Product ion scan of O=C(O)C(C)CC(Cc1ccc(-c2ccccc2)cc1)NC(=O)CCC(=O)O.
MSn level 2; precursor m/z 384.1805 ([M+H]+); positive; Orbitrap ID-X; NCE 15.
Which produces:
abundant (30-100%):
266.1547
less abundant (5-30%):
348.1607
low abundance (0-5%):
221.1332 249.1281 366.1712 384.1823
